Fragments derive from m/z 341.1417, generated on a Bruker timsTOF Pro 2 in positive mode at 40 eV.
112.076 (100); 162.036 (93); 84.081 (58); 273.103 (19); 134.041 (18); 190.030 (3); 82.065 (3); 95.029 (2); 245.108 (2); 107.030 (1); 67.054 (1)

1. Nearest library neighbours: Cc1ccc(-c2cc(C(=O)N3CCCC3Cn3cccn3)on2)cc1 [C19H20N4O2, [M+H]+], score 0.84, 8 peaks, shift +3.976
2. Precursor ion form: [M+H]+
3. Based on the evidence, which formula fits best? C18H17FN4O2
4. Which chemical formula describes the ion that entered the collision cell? C18H18FN4O2+
5. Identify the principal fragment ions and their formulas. 162.036 C9H5FNO+, 112.076 C6H10NO+, 84.081 C5H10N+
6. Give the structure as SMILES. n1oc(C(=O)N2CCCC2Cn2cccn2)cc1-c1cccc(F)c1
